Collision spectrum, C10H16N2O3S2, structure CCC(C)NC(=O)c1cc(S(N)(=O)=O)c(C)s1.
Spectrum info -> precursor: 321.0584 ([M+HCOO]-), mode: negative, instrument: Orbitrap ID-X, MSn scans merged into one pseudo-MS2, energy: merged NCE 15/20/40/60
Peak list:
+++ above 30% of base peak:
79.981 175.984 275.052
++ 5-30%:
61.970 63.962 77.965 78.973
+ below 5%:
56.980 112.023
